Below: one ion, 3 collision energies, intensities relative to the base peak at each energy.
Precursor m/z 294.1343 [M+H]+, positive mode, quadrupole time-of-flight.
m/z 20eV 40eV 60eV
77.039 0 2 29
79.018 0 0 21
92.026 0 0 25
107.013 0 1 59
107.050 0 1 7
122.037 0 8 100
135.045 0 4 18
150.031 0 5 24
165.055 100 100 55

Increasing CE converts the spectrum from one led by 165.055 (C9H9O3+) to one led by 122.037 (C7H6O2+).
Note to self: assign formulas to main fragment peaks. 165.055 C9H9O3+, 150.031 C8H6O3+, 135.045 C8H7O2+, 122.037 C7H6O2+, 92.026 C6H4O+, 79.018 C5H3O+, 77.039 C6H5+
Formula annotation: C15H19NO5
Top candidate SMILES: COc1ccc(C(=O)NC2(C(=O)O)CCCC2)c(OC)c1
